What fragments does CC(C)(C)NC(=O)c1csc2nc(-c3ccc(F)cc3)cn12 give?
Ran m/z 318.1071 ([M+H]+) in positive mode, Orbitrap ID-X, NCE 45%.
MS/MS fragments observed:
30-100%: [262.0443 [C12H9FN3OS+]]
5-30%: [219.0388 [C11H8FN2S+] 217.0230 [C11H6FN2S+] 245.0178 [C12H6FN2OS+] 318.1070 [C16H17FN3OS+]]
0-5%: [263.0285]
